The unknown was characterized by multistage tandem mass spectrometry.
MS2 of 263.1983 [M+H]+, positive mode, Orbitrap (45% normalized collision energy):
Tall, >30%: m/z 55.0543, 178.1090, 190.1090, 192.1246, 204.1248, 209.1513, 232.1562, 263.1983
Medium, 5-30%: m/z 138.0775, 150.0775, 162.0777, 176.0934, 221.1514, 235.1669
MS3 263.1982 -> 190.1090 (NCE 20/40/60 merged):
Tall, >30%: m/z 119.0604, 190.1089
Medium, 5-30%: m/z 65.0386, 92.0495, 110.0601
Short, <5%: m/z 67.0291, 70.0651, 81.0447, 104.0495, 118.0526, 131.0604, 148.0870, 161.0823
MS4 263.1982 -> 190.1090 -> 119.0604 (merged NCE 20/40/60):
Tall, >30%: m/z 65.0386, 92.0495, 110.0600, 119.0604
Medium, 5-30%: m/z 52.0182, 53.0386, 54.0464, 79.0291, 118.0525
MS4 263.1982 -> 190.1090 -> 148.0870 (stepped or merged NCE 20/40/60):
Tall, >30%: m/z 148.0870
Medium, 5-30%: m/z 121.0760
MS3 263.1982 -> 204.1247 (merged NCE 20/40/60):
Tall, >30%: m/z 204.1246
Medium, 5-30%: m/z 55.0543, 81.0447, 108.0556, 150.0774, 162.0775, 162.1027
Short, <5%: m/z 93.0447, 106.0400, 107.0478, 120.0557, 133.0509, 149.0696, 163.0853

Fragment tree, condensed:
C13H23N6+ -(C4H11N)-> C9H12N5+ -(CH2N2)-> C8H10N3+
C13H23N6+ -(C3H9N)-> C10H14N5+
1. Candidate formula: C13H22N6
2. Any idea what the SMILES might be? CNC1CCN(c2cc(NCC3CC3)nc(N)n2)C1
3. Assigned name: Adriforant
